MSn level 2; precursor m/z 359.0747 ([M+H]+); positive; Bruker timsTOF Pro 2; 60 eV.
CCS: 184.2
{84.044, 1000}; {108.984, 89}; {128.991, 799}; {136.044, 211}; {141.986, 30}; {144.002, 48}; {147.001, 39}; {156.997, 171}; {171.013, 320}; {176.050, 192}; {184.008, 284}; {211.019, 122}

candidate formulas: C11H17ClF2N4O3S (-1.0 ppm), C14H16ClFN4O2S (+2.2 ppm), C11H20Cl2F4N2S (+3.9 ppm), C11H20ClN2O7P (-6.3 ppm), C14H13ClF2N4O3 (+8.4 ppm); 141 CHNOPSFCl formulas within 10 ppm
formula: C14H16ClFN4O2S
fragments: 128.991 C6H3ClF+; 108.984 C6H2Cl+
groups: sulfonamide; benzene ring; aryl fluoride; aryl chloride
smiles: O=S(=O)(Nc1ncn(C2CCCCC2)n1)c1cc(F)cc(Cl)c1
